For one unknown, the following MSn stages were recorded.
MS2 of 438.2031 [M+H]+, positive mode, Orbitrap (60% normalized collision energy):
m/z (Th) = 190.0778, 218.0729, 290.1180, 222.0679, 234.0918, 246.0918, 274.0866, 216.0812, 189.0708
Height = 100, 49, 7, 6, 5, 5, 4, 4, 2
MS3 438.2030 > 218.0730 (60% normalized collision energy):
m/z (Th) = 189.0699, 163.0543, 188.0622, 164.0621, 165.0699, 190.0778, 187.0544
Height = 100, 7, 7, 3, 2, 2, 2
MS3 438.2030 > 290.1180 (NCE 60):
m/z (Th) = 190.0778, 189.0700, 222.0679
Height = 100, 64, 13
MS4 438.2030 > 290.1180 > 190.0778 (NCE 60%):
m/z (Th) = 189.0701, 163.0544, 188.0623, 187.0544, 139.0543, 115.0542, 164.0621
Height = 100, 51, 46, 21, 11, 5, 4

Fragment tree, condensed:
C24H28N3O5+ -(C8H18N3O4)-> C16H10O+
C24H28N3O5+ -(C5H12N2O3)-> C19H16NO2+ -(C4H6NO2)-> C15H10+
Proposed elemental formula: C24H27N3O5. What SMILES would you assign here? CC(O)C(NC(=O)c1ccc(C#Cc2ccc(CN3CCOCC3)cc2)cc1)C(=O)NO.
